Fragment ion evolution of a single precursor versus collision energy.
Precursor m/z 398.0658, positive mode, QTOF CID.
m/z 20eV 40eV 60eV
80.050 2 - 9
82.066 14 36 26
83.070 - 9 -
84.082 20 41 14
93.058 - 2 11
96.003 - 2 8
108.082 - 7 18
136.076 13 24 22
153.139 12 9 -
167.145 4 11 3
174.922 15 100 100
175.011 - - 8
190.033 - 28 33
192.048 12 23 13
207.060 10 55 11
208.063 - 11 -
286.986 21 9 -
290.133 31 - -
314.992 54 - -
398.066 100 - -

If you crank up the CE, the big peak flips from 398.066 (C15H21BrN5OS+) to 174.922 (C5H4BrS+).
Adduct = [M+H]+
Formula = C15H20BrN5OS
Smiles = Cc1c(C(=O)N(C)Cc2csc(Br)c2)nnn1C1CCNCC1
Name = N-[(5-bromothiophen-3-yl)methyl]-N,5-dimethyl-1-(piperidin-4-yl)-1H-1,2,3-triazole-4-carboxamide
